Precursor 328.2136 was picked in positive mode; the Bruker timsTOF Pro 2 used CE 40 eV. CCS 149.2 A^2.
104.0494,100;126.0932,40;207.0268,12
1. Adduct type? [M+NH4]+
2. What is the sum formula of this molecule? C18H22N4O
3. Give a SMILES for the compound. O=C(c1ccc(CN2CCCC2)cc1)N1CCc2[nH]ncc2C1
4. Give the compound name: 1-[(4-{1H,4H,5H,6H,7H-pyrazolo[4,3-c]pyridine-5-carbonyl}phenyl)methyl]pyrrolidine
